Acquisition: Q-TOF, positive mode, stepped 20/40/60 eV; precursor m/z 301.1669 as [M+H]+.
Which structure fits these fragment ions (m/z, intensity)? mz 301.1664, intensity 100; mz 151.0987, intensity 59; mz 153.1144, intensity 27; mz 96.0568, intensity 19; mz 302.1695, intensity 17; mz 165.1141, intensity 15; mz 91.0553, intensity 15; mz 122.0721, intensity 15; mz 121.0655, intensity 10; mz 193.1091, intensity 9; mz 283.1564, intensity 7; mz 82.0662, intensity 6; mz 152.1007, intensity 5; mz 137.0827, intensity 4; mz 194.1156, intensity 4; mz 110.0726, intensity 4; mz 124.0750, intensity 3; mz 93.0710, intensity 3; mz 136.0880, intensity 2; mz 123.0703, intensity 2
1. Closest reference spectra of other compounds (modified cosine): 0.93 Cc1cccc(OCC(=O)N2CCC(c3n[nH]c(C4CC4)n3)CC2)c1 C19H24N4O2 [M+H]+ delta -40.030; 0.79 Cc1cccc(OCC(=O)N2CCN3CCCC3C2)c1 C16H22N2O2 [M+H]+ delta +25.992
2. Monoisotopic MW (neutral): 300.1586
3. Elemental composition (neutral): C16H20N4O2
4. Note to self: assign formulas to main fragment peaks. 153.1144 C7H13N4+; 151.0987 C7H11N4+; 96.0568 C4H6N3+
5. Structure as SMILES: [nH]1cnnc1C1CCN(C(=O)COc2ccc(C)cc2)CC1
